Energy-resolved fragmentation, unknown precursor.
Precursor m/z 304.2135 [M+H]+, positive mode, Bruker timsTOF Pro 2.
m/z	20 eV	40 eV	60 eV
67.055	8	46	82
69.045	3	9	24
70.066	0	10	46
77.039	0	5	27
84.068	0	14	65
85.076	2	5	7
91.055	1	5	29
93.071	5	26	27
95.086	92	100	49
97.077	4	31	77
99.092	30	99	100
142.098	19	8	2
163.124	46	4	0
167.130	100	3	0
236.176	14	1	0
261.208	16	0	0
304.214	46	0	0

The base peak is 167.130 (C8H15N4+) when the collision energy is low and 99.092 (C5H11N2+) when it is high.
Fragment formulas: 236.176 C13H22N3O+; 167.130 C8H15N4+; 163.124 C10H15N2+; 142.098 C6H12N3O+; 99.092 C5H11N2+; 97.077 C5H9N2+; 95.086 C7H11+; 93.071 C7H9+
Which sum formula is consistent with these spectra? C16H25N5O
Write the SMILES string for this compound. CN1CCN(C(=O)NC(C2CC2)C2CC2)CC1c1ncc[nH]1
So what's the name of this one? N-(dicyclopropylmethyl)-3-(1H-imidazol-2-yl)-4-methylpiperazine-1-carboxamide
